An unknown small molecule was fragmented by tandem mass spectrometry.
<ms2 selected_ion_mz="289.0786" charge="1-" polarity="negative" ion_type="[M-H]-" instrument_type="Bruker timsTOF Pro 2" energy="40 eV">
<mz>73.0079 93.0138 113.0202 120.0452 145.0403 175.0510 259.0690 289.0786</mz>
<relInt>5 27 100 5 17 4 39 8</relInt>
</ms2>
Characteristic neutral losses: CH2O (formaldehyde) to 259.0690
Which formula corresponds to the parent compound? C15H12F2N2O2
Structure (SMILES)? O=C(Nc1cnc2c(c1)COCC2)c1ccc(F)c(F)c1
Best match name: 3,4-difluoro-N-{5H,7H,8H-pyrano[4,3-b]pyridin-3-yl}benzamide
